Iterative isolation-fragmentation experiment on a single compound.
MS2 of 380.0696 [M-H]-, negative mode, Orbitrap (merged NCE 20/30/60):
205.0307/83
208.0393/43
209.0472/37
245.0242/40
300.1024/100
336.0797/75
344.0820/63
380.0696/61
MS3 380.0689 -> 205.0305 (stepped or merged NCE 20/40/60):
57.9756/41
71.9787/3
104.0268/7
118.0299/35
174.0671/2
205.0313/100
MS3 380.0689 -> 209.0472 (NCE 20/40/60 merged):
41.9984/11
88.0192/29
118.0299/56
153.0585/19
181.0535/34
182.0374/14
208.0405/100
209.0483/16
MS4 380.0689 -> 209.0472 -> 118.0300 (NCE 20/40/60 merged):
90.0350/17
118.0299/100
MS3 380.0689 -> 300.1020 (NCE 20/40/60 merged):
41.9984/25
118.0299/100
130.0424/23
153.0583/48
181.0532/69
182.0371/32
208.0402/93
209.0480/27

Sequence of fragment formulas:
C21H15ClNO4- -(C8H8ClO2)-> C13H7NO2- -(C6H3O)-> C7H4NO-
C21H15ClNO4- -(CHClO2)-> C20H14NO2-
1. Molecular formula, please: C21H16ClNO4
2. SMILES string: O=C(Nc1ccc(Cl)c(C(=O)O)c1)c1ccc(OCc2ccccc2)cc1
